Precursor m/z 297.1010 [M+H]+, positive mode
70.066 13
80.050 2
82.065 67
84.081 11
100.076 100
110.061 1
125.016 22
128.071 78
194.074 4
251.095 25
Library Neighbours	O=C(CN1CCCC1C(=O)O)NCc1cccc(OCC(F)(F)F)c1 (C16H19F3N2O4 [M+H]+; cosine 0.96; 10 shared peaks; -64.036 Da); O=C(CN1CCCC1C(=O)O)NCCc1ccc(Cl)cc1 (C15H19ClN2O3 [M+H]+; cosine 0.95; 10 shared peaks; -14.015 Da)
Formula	C14H17ClN2O3
Smiles	C(=O)(O)C1CCCN1CC(=O)NCc1cccc(Cl)c1
Name	1-({[(3-chlorophenyl)methyl]carbamoyl}methyl)pyrrolidine-2-carboxylic acid
Instrument	Bruker timsTOF Pro 2
Collision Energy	40 eV
Ccs	173.4
